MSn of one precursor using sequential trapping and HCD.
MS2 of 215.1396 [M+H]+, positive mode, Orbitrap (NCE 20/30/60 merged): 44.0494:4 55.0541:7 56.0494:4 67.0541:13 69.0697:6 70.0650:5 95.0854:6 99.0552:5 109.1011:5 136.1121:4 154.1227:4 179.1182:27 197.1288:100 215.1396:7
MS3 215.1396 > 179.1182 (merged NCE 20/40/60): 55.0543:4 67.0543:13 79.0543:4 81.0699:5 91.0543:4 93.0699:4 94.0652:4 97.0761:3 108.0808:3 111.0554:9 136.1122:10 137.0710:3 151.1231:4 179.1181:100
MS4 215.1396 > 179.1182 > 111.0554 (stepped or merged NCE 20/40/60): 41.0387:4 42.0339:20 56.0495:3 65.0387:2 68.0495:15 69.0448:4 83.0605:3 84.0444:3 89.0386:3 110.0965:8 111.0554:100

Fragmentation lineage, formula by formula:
C10H19N2O3+ -(H4O2)-> C10H15N2O+ -(C5H8)-> C5H7N2O+
Which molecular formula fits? C10H18N2O3. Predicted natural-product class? Alkaloids; Histidine alkaloids; Imidazole alkaloids. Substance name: d-Desthiobiotin. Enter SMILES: CC1NC(=O)NC1CCCCCC(=O)O. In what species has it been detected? Escherichia coli.
